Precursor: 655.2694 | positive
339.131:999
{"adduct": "[2M+Na]+", "formula": "C15H19F3N2O2", "precursor_ion": "C30H38F6N4NaO4+", "instrument": "Bruker timsTOF Pro 2", "collision_energy": "20 eV", "ccs": "237.1"}
